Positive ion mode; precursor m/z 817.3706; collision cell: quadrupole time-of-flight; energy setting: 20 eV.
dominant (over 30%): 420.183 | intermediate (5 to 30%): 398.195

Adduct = [2M+Na]+
Formula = C21H24FN5O2
Rdbe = 12
